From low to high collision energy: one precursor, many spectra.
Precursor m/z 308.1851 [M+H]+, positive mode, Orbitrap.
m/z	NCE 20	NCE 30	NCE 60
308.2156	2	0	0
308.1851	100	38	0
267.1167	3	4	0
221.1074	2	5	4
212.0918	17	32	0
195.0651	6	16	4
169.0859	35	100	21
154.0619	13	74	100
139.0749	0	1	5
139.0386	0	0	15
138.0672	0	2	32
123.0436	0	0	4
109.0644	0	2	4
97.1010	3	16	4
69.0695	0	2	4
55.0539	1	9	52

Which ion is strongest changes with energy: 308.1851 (C17H26NO4+) at the low end, 154.0619 (C8H10O3+) at the high end.
{"formula": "C17H25NO4", "smiles": "COc1cc(C(=O)NC2CCC(C)CC2)cc(OC)c1OC"}
